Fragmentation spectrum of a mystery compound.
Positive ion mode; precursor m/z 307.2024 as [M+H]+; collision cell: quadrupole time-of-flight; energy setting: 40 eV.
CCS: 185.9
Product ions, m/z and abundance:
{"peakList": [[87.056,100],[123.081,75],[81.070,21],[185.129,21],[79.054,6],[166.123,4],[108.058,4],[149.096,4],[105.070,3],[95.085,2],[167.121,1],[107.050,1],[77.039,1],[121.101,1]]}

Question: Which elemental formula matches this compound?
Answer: C17H26N2O3
Question: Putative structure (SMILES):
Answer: Cc1cc(C)cc(OCCNC(=O)NC2CCC(O)CC2)c1
